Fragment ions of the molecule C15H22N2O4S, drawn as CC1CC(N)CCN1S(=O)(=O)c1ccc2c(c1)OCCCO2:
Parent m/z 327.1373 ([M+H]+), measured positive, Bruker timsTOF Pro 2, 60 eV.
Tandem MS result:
65.039 5 C5H5+
77.039 20 C6H5+
79.018 7 C5H3O+
79.054 2 C6H7+
82.065 3 C5H8N+
91.054 14 C7H7+
93.034 6 C6H5O+
93.070 5 C7H9+
96.081 3 C6H10N+
103.055 5 C8H7+
107.013 100 C6H3O2+
121.029 6 C7H5O2+
137.024 3
149.061 18 C9H9O2+
